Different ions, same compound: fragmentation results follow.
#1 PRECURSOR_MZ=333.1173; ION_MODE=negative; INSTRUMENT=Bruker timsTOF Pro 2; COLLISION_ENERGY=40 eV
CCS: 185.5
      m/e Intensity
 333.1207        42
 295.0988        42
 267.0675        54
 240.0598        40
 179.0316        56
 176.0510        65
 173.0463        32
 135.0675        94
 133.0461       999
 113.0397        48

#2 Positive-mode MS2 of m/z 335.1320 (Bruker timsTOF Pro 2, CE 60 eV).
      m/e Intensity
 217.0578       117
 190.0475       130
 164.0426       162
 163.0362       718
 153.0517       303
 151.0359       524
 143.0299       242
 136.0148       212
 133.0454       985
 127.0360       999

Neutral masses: 334.1246 from 333.1173 as [M-H]-, 334.1247 from 335.1320 as [M+H]+.
{"formula": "C16H16F2N4O2", "fragments": "from the [M-H]- precursor, 267.0675 C14H8FN4O-, 179.0316 C10H5F2O-, 135.0675 C6H7N4-, 133.0461 C9H6F-, 113.0397 C9H5-", "smiles": "CCn1cc(NC(=O)C2CC2c2ccc(F)cc2F)c(C(N)=O)n1"}
